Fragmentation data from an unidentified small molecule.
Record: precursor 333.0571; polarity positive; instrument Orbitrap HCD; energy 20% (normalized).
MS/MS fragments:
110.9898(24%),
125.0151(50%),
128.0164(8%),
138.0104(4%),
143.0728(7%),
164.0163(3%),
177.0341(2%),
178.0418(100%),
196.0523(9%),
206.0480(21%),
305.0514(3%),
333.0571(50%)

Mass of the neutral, [M+H]+ basis: 333.0571 - 1.0073 = 332.0498 Da
5 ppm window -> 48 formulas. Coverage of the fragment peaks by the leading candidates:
C15H13ClN4OS -0.1 ppm, 100%
C14H13N4O2PS +0.4 ppm, 100%
C11H14FN4O3PS -3.0 ppm, 100%
The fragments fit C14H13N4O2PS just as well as C15H13ClN4OS, but the true formula is C15H13ClN4OS (-0.1 ppm, RDBE 11).
Fragments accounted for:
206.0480 C10H9ClN3+, loss of C5H5NOS
128.0164 C5H6NOS+, loss of C10H8ClN3
125.0151 C7H6Cl+, loss of C8H8N4OS; chlorobenzyl
110.9898 C5H3OS+, loss of C10H11ClN4
Pieces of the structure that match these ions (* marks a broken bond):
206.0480 *Cc1cn(Cc2ccccc2Cl)nn1
128.0164 *NC(=O)c1cccs1
125.0151 *Cc1ccccc1Cl
110.9898 *C(=O)c1cccs1
Formula C15H13ClN4OS - structure O=C(NCc1cn(Cc2ccccc2Cl)nn1)c1cccs1.
